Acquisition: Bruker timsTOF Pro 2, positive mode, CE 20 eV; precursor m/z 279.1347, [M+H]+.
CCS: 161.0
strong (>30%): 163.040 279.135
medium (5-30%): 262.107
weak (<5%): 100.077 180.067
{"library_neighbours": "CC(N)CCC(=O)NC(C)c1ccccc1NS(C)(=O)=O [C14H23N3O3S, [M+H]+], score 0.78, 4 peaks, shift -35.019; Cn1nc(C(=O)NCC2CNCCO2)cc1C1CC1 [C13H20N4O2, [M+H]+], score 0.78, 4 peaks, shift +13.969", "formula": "C14H18N2O4", "fragments": "262.107 C14H16NO4+; 163.040 C9H7O3+; 100.077 C5H10NO+", "diagnostic_ions": "100.077 = methylene-morpholinium", "groups": "amide, primary amine, benzene ring, morpholine", "smiles": "NCC1CN(C(=O)c2cccc3c2OCCO3)CCO1"}
